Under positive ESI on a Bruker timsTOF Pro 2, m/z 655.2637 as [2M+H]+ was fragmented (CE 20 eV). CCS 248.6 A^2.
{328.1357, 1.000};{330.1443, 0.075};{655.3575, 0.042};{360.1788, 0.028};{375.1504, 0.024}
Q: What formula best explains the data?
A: C19H18FNO3
